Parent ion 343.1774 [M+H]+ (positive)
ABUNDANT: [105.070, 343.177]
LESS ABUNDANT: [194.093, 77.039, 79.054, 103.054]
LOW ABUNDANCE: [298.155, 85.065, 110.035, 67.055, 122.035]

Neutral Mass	342.1692
Candidate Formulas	C15H29ClF2N2S (-2.0 ppm), C18H22N4O3 (+2.7 ppm), C13H28F2N4S2 (-6.5 ppm), C15H28F2O4S (+7.3 ppm); 47 CHNOPSFCl formulas within 10 ppm
Formula	C18H22N4O3
Fragments	194.093 C9H12N3O2+, 105.070 C8H9+, 103.054 C8H7+, 79.054 C6H7+, 77.039 C6H5+
Smiles	Cc1ccccc1CNC(=O)C(=O)Nc1cnn(CC2CCCO2)c1
Name	N'-[(2-methylphenyl)methyl]-N-{1-[(oxolan-2-yl)methyl]-1H-pyrazol-4-yl}ethanediamide
Instrument	Bruker timsTOF Pro 2
Collision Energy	20/40/60 eV combined
Ccs	196.2
